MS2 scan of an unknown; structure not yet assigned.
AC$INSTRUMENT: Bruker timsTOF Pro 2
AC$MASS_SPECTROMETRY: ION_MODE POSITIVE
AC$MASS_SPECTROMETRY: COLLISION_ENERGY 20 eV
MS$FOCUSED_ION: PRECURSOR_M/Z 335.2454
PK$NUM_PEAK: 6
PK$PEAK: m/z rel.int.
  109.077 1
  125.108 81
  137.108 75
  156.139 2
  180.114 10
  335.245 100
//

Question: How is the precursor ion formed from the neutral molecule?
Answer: [M+H]+
Question: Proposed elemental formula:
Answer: C18H30N4O2
Question: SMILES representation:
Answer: CCOC1CC(NC(=O)NCc2c(C)nn(CC)c2C)C12CCC2
